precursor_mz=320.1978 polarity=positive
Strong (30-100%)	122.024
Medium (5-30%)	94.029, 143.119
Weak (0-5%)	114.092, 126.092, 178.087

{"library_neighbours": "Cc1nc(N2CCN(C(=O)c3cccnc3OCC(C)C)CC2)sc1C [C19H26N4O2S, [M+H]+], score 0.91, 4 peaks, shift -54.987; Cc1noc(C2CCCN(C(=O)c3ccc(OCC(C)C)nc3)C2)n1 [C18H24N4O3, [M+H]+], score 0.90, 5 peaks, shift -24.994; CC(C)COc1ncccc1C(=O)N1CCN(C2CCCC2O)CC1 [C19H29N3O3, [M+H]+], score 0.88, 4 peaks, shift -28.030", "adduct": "[M+H]+", "formula": "C17H25N3O3", "smiles": "CC(C)COc1ncccc1C(=O)N1CC2OCCN(C)C2C1", "instrument": "Bruker timsTOF Pro 2", "collision_energy": "40 eV", "ccs": "182.0"}
